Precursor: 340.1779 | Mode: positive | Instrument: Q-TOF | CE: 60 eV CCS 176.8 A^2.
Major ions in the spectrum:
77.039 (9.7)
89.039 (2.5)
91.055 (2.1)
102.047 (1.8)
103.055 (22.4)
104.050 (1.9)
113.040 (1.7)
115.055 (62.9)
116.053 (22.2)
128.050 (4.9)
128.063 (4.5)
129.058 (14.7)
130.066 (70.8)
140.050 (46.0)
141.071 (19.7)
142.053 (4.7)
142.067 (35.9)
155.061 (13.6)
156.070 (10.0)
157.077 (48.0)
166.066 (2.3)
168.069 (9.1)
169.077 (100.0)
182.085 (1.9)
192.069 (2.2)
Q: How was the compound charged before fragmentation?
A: [M+H]+
Q: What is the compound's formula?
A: C18H21N5O2
Q: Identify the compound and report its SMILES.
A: C1C(C(N)=O)OCCN1Cc1cn(CCC#N)nc1-c1ccccc1
Q: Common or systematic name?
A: 4-{[1-(2-cyanoethyl)-3-phenyl-1H-pyrazol-4-yl]methyl}morpholine-2-carboxamide
